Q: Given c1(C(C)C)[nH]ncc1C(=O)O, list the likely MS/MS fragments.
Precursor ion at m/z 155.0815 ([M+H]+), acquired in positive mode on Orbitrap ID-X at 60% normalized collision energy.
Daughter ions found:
69.044  1.00 <C3H5N2+> | 95.024  0.64 <C4H3N2O+> | 41.038  0.53 <C3H5+> | 42.034  0.41 | 95.060  0.34 <C5H7N2+> | 43.054  0.31 <C3H7+> | 121.039  0.20 <C6H5N2O+> | 68.013  0.12 | 139.050  0.09 <C6H7N2O2+> | 68.049  0.06 | 113.034  0.05 <C4H5N2O2+> | 70.028  0.03
